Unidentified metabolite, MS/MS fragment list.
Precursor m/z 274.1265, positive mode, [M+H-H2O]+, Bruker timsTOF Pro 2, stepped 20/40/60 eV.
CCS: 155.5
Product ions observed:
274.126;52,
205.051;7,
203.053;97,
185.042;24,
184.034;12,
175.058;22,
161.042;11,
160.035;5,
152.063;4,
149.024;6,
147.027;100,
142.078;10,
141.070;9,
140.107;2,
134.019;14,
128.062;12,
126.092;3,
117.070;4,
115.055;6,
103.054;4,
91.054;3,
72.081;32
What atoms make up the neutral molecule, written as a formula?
C16H21NO2S
SMILES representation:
CC(C)(O)CNC(=O)CCCc1csc2ccccc12
